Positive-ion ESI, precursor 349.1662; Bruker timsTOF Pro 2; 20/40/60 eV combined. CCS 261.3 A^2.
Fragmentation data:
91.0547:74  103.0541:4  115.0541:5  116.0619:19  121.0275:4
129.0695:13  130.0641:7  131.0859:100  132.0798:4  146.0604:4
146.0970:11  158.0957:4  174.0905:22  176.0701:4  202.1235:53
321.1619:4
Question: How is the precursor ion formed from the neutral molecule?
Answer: [M+H]+
Question: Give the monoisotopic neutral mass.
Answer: 348.1586
Question: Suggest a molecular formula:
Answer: C20H20N4O2
Question: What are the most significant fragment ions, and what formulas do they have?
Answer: 202.1235 C13H16NO+, 174.0905 C11H12NO+, 131.0859 C10H11+, 116.0619 C9H8+, 91.0547 C7H7+
Question: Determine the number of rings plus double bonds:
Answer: 13
Question: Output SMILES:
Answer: CC1c2ccccc2CCN1C(=O)CCn1nnc2ccccc2c1=O
